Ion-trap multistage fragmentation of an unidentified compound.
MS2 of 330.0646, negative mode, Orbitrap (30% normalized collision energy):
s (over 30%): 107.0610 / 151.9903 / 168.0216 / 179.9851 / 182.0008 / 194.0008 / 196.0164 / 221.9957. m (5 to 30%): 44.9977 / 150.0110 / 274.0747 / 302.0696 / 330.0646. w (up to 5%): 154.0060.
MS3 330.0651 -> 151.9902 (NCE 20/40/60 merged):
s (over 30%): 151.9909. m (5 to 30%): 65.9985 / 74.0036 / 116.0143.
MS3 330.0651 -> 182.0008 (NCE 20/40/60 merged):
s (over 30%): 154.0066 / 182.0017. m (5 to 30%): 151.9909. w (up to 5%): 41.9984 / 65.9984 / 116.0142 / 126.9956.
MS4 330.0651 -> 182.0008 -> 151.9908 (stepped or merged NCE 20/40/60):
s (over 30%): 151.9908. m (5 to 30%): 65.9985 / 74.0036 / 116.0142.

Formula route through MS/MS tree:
C16H13ClN3O3- -(C9H10N2O2)-> C7H3ClNO-
C16H13ClN3O3- -(C8H8N2O)-> C8H5ClNO2- -(CH2O)-> C7H3ClNO-
ADDUCT	[M-H]-
FORMULA	C16H14ClN3O3
SMILES	Cc1ccncc1NC(=O)CN1C(=O)COc2ccc(Cl)cc21
